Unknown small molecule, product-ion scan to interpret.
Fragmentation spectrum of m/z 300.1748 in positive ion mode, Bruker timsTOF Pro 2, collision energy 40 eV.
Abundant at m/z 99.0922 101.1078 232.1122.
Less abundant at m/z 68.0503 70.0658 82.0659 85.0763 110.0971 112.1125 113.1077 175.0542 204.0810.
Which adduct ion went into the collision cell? [M+H]+
State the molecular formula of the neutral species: C14H25N3O2S
Deduced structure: N#CCCCS(=O)(=O)N1CCCN(CC2CCC2)CC1
Record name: 4-{[4-(cyclobutylmethyl)-1,4-diazepan-1-yl]sulfonyl}butanenitrile
